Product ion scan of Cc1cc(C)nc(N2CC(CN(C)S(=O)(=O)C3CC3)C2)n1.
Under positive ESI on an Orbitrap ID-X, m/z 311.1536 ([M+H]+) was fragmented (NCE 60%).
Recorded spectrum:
intense (> 30 %)	136.087,148.087,162.103
moderate (5–30 %)	125.071,163.110
faint (≤ 5 %)	94.065,205.145
